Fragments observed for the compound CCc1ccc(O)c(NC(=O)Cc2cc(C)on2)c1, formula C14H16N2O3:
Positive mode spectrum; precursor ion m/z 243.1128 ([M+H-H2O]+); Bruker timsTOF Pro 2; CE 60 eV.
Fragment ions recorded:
```text
77.039 , 50 C6H5+;
89.039 , 9 C7H5+;
90.046 , 12 C7H6+;
91.055 , 100 C7H7+;
103.055 , 15 C8H7+;
105.034 , 19 C7H5O+;
114.034 , 10 C8H4N+;
115.042 , 78 C8H5N+;
117.057 , 18 C8H7N+;
130.066 , 8 C9H8N+;
145.053 , 78 C9H7NO+;
158.060 , 10 C10H8NO+
```
Ion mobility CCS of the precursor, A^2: 153.4
